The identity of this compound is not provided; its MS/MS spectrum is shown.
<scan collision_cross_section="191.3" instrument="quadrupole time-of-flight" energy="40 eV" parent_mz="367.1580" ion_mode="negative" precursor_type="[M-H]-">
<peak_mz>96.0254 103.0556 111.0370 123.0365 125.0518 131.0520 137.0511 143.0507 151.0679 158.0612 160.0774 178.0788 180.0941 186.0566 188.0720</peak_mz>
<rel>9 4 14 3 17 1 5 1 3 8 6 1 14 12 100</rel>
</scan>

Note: [M-H]- assumed; M = 367.1580 + 1.0073 = 368.1653 Da.
Accurate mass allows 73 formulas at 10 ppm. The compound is C20H21FN4O2 (+1.1 ppm, 12 rings plus double bonds).
Sub-formulas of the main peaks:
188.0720 C11H10NO2-, loss of C9H10FN3
186.0566 C11H8NO2-, loss of C9H12FN3
180.0941 C9H11FN3-, loss of C11H9NO2
158.0612 C10H8NO-, loss of C10H12FN3O
137.0511 C7H6FN2-, loss of C13H14N2O2
125.0518 C6H6FN2-, loss of C14H14N2O2
111.0370 C5H4FN2-, loss of C15H16N2O2
103.0556 C8H7-, loss of C12H13FN4O2
96.0254 C5H3FN-, loss of C15H17N3O2
Which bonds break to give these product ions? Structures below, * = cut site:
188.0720 *C(=O)C1CN(C)C(=O)c2ccccc21
186.0566 *C(=O)C1CN(C)C(=O)c2ccccc21
180.0941 *N1CCN(c2cncc(F)c2)CC1
158.0612 *C1CN(C)C(=O)c2ccccc21
Verdict: CN1CC(C(=O)N2CCN(c3cncc(F)c3)CC2)c2ccccc2C1=O (formula C20H21FN4O2).
